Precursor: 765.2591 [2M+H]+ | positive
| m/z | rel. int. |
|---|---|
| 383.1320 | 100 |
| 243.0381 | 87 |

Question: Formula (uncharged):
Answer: C17H17F3N4O3
Question: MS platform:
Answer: Bruker timsTOF Pro 2
Question: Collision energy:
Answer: stepped 20/40/60 eV
Question: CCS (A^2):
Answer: 259.2
